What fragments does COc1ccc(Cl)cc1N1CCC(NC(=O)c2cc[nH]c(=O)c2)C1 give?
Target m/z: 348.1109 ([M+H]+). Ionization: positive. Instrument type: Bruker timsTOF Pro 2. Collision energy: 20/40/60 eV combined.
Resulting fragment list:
104.050 5 C7H6N+
122.024 8 C6H4NO2+
154.006 16 C7H5ClNO+
155.014 10
160.076 5 C10H10NO+
167.014 19
170.037 10 C8H9ClNO+
194.037 14 C10H9ClNO+
195.045 15
210.069 28 C11H13ClNO+
348.112 100 C17H19ClN3O3+
CCS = 184.8
